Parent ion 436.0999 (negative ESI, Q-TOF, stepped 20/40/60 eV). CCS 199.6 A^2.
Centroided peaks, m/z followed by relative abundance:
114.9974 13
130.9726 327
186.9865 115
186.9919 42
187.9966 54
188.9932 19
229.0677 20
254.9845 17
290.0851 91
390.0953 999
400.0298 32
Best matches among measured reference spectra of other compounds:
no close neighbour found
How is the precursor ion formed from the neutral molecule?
[M+HCOO]-
Possible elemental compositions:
C18H21N3O3S2 (-1.9 ppm), C18H18FN3O4S (+3.8 ppm), C10H17F4N7O3S (-8.4 ppm); 151 CHNOPSFCl formulas within 10 ppm
Based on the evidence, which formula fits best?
C18H21N3O3S2
Precursor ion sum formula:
C19H22N3O5S2-
What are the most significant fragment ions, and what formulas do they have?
390.0953 C18H20N3O3S2-; 187.9966 C5H6N3OS2-; 130.9726 C3H3N2S2-
List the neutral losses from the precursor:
CH2O2 (formic acid from the adduct) to 390.0953
Which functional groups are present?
amide; thioether; benzene ring
Q: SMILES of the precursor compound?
C1COc2cc(C3(NC(=O)CSc4nnc(C)s4)CCCC3)ccc2O1
